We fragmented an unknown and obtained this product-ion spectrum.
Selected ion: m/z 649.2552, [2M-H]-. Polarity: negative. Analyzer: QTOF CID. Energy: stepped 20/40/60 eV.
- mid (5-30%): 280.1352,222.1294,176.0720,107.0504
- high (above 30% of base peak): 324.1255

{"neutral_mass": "325.1314", "precursor_ion": "C38H37N2O8-", "fragments": "324.1255 C19H18NO4-, 280.1352 C18H18NO2-, 107.0504 C7H7O-", "formula": "C19H19NO4", "rdbe": "11", "groups": "carboxylic acid, amide, benzene ring", "smiles": "Cc1cccc(OCC(=O)N2CC(CC(=O)O)c3ccccc32)c1"}
